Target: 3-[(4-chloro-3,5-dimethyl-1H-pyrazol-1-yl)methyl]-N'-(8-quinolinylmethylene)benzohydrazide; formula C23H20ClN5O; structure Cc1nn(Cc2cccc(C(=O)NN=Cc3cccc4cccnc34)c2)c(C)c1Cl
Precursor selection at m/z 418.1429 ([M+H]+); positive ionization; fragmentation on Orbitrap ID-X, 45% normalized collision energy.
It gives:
MAJOR (>30%):
142.065; 155.060 [C10H7N2+]; 160.075; 247.063 [C13H12ClN2O+]
MODERATE (5-30%):
129.057 [C9H7N+]; 219.068 [C12H12ClN2+]; 265.073; 288.113 [C18H14N3O+]
